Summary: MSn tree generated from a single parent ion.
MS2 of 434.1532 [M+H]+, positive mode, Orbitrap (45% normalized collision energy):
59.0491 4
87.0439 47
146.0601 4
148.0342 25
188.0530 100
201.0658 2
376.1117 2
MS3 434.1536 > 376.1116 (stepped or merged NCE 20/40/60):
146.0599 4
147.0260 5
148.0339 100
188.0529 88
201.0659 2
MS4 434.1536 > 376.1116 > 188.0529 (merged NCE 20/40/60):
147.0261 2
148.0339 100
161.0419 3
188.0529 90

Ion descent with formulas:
C24H24N3O3S+ -(C3H6O)-> C21H18N3O2S+ -(C10H8N2O2)-> C11H10NS+
Formula: C24H23N3O3S
Smiles: c1ccc2c(=O)n(Cc3nc(-c4ccc(C)cc4)cs3)nc(CC3OCCCO3)c2c1
Name: PHT-7.3
